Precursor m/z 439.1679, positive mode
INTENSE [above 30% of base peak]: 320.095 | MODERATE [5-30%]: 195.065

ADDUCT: [M+H]+
CANDIDATE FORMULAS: C19H26F4N2O3S (+1.4 ppm), C24H26N2O4S (-1.6 ppm), C18H32Cl2N4O2S (-3.8 ppm); 115 CHNOPSFCl formulas within 5 ppm
FORMULA: C24H26N2O4S
FRAGMENTS: 320.095 C16H18NO4S+, 195.065 C10H11O4+
SMILES: COc1cc(C(=O)NCC(c2cccs2)N2CCc3ccccc32)cc(OC)c1OC
INSTRUMENT: Orbitrap ID-X
COLLISION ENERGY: NCE 15
